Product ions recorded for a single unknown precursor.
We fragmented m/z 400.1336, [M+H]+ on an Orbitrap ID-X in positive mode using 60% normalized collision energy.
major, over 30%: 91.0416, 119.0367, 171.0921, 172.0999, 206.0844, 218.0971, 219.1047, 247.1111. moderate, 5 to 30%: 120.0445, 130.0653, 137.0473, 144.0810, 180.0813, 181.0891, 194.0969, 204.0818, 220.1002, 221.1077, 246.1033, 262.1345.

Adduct [M+H]+ -> M = 400.1336 - 1.0073 = 399.1263 Da
A 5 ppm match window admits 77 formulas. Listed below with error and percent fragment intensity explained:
C19H19FN5O2P +0.7 ppm, 100%
C15H16F3N7O3 -0.9 ppm, 100%
C18H15F2N7O2 +2.0 ppm, 100%
C20H21N3O4S +2.6 ppm, 100%
Coverage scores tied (C20H21N3O4S, C15H16F3N7O3); formula set to C20H21N3O4S (+2.6 ppm, RDBE 12).
With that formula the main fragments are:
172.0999 C11H12N2+, loss of C9H10NO4S
171.0921 C11H11N2+, loss of C9H11NO4S
137.0473 C7H7NO2+, loss of C13H15N2O2S
120.0445 C7H6NO+, loss of C13H16N2O3S
119.0367 C7H5NO+, loss of C13H17N2O3S
91.0416 C6H5N+, loss of C14H17N2O4S
Which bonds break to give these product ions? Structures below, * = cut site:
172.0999 *c1cc(-c2cc(C)[nH]n2)ccc1C
171.0921 *c1cc(-c2cc(C)[nH]n2)ccc1C
137.0473 *Nc1cccc(C(=O)O*)c1
120.0445 *Nc1cccc(C(*)=O)c1
Answer: ETHYL 3-[2-METHYL-5-(3-METHYL-1H-PYRAZOL-5-YL)BENZENESULFONAMIDO]BENZOATE; C20H21N3O4S; CCOC(=O)c1cccc(NS(=O)(=O)c2cc(-c3cc(C)[nH]n3)ccc2C)c1
Class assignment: Azoles / Pyrazoles
